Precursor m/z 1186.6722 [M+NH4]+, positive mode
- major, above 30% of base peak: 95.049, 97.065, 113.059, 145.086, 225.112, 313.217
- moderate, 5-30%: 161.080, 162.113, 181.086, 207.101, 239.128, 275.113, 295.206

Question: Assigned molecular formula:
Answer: C60H96O22
Question: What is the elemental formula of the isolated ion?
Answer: C60H100NO22+
Question: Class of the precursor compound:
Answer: Steroids and steroid derivatives
Question: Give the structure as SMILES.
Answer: C1(OC2CC(OC)C(OC3OC(CO)C(O)C(O)C3O)C(C)O2)C(C)OC(OC2C(C)OC(OC3C(C)OC(OC4CCC5(C)C(=CCC6C5CC(OC(=O)C(C)=CC)C5(C)C(C(C)=O)CCC65O)C4)CC3OC)CC2OC)CC1OC
Question: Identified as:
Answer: Hoodigoside I
Question: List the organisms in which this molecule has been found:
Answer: Hoodia gordonii
Question: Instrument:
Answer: Orbitrap ID-X
Question: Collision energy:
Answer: NCE 20%
